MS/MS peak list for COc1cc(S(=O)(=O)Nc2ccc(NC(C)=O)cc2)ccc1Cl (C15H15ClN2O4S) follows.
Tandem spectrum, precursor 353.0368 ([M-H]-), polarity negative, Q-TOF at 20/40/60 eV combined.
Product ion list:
# over 30%
353.037 [C15H14ClN2O4S-]
# 5 to 30%
231.032 / 234.032 / 274.050 / 287.012 / 322.990 [C13H8ClN2O4S-] / 338.013 [C14H11ClN2O4S-]
Ion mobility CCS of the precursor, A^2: 192.4
